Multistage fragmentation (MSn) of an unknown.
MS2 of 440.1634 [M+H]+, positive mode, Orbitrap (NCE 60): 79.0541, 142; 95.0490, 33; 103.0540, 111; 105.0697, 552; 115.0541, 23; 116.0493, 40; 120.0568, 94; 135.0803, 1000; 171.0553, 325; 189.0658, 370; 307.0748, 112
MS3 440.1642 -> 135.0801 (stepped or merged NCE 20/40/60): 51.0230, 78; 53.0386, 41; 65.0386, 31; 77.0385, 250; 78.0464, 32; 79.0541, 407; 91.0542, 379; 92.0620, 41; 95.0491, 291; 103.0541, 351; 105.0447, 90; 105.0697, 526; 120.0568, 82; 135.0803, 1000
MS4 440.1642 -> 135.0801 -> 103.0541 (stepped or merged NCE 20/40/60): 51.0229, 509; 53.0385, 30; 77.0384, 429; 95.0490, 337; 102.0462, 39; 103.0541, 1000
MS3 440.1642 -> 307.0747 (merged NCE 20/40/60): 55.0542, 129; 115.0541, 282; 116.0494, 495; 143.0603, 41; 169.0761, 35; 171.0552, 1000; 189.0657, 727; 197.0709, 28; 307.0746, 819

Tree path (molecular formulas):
C23H26N3O4S+ -(C14H15N3O3S)-> C9H11O+ -(CH4O)-> C8H7+
Question: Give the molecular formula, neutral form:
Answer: C23H25N3O4S
Question: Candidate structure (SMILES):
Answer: COc1ccc(CCNC(=O)c2cc(-c3ccccc3)n(C3CCS(=O)(=O)C3)n2)cc1
